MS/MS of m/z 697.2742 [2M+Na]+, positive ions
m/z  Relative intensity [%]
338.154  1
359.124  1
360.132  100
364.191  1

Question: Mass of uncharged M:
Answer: 337.1426
Question: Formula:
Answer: C19H19N3O3
Question: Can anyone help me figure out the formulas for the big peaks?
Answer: 360.132 C19H19N3NaO3+
Question: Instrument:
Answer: Bruker timsTOF Pro 2
Question: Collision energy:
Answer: 20 eV
Question: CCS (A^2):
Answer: 259.3
